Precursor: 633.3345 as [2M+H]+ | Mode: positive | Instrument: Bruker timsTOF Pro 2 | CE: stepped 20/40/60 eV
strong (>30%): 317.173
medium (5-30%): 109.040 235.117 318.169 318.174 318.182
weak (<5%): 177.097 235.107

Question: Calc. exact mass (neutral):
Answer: 316.1648
Question: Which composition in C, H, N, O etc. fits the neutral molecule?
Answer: C15H20N6O2
Question: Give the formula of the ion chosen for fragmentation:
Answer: C30H41N12O4+
Question: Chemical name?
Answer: 2-(dimethylamino)-6-[1-(1-methyl-1H-imidazole-5-carbonyl)pyrrolidin-3-yl]pyrimidin-4-ol
Question: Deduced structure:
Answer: CN(C)c1nc(O)cc(C2CCN(C(=O)c3cncn3C)C2)n1
